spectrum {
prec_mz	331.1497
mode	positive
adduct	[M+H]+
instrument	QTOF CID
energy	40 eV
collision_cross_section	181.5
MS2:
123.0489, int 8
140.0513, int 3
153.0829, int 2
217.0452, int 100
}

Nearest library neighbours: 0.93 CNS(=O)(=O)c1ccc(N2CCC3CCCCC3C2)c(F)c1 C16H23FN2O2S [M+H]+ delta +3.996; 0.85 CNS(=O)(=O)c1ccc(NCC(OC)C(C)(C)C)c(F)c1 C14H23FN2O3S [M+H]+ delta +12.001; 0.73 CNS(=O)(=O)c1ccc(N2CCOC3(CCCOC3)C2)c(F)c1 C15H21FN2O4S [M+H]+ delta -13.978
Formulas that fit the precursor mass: C10H18F4N6O2 (-0.9 ppm), C15H23FN2O3S (+3.3 ppm), C15H26N2O2S2 (-3.5 ppm), C13H20F2N6S (-4.2 ppm); 57 CHNOPSFCl formulas within 10 ppm
Assigned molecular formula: C15H23FN2O3S
For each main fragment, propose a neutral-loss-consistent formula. 217.0452 C8H10FN2O2S+
What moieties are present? alcohol, aniline nitrogen, sulfonamide, benzene ring, aryl fluoride
Annotated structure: C1(O)CCCCC1(C)CNc1ccc(S(=O)(=O)NC)cc1F
Name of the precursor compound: 3-fluoro-4-{[(2-hydroxy-1-methylcyclohexyl)methyl]amino}-N-methylbenzene-1-sulfonamide
